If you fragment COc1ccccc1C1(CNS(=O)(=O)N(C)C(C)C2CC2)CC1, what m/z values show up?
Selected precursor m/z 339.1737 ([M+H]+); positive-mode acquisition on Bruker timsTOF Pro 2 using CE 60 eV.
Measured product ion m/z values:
strong (>30%): 105.0684 127.0559 146.0734 170.0999
medium (5-30%): 95.0877 97.0644 97.1014 105.0717 108.0675 121.0671 122.0694 130.0788 132.0436 145.0644 158.0754 221.9920
